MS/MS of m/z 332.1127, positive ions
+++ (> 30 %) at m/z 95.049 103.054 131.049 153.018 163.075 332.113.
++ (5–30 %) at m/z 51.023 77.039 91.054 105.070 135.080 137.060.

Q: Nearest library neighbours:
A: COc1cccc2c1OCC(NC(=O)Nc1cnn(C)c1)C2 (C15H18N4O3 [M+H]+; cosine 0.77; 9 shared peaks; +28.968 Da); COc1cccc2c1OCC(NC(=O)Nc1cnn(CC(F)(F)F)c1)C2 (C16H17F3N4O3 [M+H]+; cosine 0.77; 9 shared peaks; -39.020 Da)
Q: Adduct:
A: [M+H]+
Q: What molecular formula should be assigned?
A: C17H17NO6
Q: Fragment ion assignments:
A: 163.075 C10H11O2+; 153.018 C7H5O4+; 131.049 C9H7O+; 103.054 C8H7+; 95.049 C6H7O+
Q: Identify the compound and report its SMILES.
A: COc1cccc2c1OCC(NC(=O)c1cc(C)c(C(=O)O)o1)C2
Q: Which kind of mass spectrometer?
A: Orbitrap ID-X, MSn scans merged into one pseudo-MS2
Q: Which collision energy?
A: stepped or merged NCE 20/30/40/60
